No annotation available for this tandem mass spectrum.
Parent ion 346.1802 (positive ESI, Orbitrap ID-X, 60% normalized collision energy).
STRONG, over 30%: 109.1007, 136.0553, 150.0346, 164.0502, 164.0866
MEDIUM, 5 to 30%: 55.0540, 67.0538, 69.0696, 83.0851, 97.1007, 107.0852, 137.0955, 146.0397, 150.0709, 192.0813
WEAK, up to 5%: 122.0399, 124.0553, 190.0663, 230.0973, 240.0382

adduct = [M+H]+
formula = C20H24FNO3
groups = lactone; amide; benzene ring; aryl fluoride
smiles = CC1CCc2cc(F)ccc2N1C(=O)C12CCC(C)(C(=O)O1)C2(C)C
